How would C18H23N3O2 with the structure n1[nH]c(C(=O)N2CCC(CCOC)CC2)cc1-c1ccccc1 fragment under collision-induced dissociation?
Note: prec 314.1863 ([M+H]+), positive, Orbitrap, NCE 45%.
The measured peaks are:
112.112,10%[C7H14N+] 116.049,2% 144.138,18%[C8H18NO+] 171.055,56%[C10H7N2O+] 189.066,100%[C10H9N2O2+] 314.187,3%[C18H24N3O2+]
